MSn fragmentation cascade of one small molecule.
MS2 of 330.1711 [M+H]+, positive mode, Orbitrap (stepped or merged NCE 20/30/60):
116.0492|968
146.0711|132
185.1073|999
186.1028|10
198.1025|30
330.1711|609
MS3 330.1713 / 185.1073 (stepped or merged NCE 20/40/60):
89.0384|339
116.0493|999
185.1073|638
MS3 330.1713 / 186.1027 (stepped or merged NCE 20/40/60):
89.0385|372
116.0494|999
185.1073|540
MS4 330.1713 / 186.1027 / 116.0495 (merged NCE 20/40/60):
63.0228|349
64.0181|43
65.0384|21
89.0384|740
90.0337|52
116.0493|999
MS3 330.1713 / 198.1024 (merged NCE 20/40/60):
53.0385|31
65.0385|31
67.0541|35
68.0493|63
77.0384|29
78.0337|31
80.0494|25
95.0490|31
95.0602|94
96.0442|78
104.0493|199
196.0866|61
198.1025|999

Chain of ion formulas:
C20H20N5+, minus C8H7N3 gives C12H13N2+
C20H20N5+, minus C9H8N2 gives C11H12N3+, minus C3H6N2 gives C8H6N+
C20H20N5+, minus C8H8N2 gives C12H12N3+
Question: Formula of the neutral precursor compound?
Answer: C20H19N5
Question: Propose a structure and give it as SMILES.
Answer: N#Cc1ccc(CN2CCCC2c2nc(-c3ccccc3)n[nH]2)cc1
